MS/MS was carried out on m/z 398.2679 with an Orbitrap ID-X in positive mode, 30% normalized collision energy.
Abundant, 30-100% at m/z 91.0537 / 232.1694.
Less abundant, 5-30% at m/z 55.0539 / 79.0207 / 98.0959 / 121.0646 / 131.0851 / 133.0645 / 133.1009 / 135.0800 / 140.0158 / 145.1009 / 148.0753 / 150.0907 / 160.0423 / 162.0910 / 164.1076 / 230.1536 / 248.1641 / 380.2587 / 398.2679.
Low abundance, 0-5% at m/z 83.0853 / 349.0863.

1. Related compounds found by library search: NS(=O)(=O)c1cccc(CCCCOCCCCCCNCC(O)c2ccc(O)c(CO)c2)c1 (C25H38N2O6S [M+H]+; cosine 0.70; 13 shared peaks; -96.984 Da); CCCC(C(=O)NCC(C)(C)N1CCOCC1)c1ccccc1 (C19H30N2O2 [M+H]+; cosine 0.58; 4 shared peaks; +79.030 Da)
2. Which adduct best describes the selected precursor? [M+H-H2O]+
3. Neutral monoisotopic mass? 415.2723
4. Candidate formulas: C20H37F4NO3 (+0.6 ppm), C25H37NO4 (-2.6 ppm), C18H37N7O2S (-4.2 ppm), C20H40F3NO2S (-4.8 ppm); 17 CHNOPSFCl formulas within 5 ppm
5. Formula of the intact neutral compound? C25H37NO4
6. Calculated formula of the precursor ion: C25H36NO3+
7. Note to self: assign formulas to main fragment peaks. 380.2587 C25H34NO2+; 248.1641 C15H22NO2+; 232.1694 C15H22NO+; 230.1536 C15H20NO+; 91.0537 C7H7+
8. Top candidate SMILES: OCc1cc(C(O)CNCCCCCCOCCCCc2ccccc2)ccc1O
9. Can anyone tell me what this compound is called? salmeterol
